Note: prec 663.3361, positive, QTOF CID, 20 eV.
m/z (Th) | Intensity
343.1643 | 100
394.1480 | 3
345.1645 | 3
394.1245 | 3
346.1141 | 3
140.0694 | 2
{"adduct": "[2M+Na]+", "formula": "C17H24N2O4", "smiles": "c1(CNC(=O)N2CCCC(COCC)C2)ccc(C(=O)O)cc1", "name": "4-({[3-(ethoxymethyl)piperidine-1-carbonyl]amino}methyl)benzoic acid"}
